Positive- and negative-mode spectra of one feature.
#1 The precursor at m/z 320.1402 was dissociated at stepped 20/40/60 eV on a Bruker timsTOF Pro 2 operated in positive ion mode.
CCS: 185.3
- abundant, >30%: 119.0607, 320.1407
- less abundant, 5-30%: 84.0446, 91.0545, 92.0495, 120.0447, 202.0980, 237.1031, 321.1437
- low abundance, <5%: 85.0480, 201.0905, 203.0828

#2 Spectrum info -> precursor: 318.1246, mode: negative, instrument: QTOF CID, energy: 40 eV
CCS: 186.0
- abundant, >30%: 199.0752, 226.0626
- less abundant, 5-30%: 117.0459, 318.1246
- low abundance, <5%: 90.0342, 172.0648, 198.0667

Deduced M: 319.1329 from 320.1402 as [M+H]+; 319.1319 from 318.1246 as [M-H]-.
Formula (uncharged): C19H17N3O2. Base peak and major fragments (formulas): from the [M+H]+ precursor, 202.0980 C11H12N3O+, 120.0447 C7H6NO+, 92.0495 C6H6N+, 91.0545 C7H7+. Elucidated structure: Cc1cc(=O)[nH]c(-c2ccc(NC(=O)Cc3ccccc3)cc2)n1. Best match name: N-[4-(4-methyl-6-oxo-1,6-dihydropyrimidin-2-yl)phenyl]-2-phenylacetamide.
